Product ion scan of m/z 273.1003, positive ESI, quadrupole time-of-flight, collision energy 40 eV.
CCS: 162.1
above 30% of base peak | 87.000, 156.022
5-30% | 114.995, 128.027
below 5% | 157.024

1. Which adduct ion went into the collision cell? [M+H]+
2. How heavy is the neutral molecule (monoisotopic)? 272.0928
3. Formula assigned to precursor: C12H18ClN2O3+
4. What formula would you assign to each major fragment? 156.022 C7H7ClNO+; 128.027 C6H7ClN+
5. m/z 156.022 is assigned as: C7H7ClNO+
6. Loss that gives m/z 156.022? C5H11NO2
7. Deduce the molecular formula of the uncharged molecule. C12H17ClN2O3
8. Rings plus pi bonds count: 5
9. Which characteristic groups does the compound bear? alcohol; methoxy; tertiary amine; pyridine; pyrrolidine; aryl chloride
10. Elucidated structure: COc1ncc(CN2CC(O)CC2CO)cc1Cl
